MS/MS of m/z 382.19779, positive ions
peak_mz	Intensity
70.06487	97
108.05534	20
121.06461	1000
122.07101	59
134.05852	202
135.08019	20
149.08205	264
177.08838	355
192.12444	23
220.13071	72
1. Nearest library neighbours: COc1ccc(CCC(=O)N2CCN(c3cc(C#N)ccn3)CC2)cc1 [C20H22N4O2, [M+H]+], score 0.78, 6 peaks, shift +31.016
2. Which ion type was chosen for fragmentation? [M+H]+
3. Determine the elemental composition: C19H23N7O2
4. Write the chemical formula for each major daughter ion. 177.08838 C7H9N6+, 121.06461 C8H9O+, 70.06487 C4H8N+
5. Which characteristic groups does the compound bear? amide; methoxy; benzene ring; piperazine; pyrimidine
6. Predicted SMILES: COc1ccc(CCC(=O)N2CCN(c3ncnc4c3nnn4C)CC2)cc1
7. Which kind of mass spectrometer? Orbitrap ID-X
8. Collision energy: NCE 60
